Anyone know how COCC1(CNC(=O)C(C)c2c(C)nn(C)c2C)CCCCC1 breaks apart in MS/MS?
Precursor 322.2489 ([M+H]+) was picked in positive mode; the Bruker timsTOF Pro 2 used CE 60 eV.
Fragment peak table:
major, over 30%: 137.108
moderate, 5 to 30%: 80.050	81.057	82.065	122.084
minor, up to 5%: 96.081	121.076	123.092
Collision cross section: 185.9
